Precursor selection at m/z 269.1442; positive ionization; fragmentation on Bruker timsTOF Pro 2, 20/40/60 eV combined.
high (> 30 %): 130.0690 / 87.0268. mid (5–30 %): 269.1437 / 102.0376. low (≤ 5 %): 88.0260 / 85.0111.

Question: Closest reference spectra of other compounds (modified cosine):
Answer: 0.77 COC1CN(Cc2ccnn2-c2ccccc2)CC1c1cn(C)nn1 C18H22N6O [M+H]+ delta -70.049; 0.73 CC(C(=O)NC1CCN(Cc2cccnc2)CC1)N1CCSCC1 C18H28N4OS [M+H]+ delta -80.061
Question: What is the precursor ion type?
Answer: [M+H]+
Question: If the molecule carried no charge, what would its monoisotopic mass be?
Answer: 268.1358
Question: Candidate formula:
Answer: C12H20N4OS
Question: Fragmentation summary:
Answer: 130.0690 C6H12NS+; 102.0376 C4H8NS+; 87.0268 C4H7S+
Question: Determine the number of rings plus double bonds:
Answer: 5
Question: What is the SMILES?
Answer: Cc1cc(NC(=O)CN2CCCSCC2)n(C)n1
